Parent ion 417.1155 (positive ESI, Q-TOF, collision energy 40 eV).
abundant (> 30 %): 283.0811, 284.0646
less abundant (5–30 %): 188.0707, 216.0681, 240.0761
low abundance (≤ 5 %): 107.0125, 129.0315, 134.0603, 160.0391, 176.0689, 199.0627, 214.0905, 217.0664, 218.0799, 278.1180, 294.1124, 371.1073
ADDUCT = [M+Na]+
NEUTRAL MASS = 394.1277
FORMULA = C20H18N4O5
FRAGMENTS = 283.0811 C12H12N4NaO3+; 134.0603 C8H8NO+; 129.0315 C7H6NaO+
GROUPS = carboxylic acid; amide; benzene ring
SMILES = Cc1c(C(=O)NC(C(=O)O)c2ccccc2)nnn1-c1ccc2c(c1)OCCO2
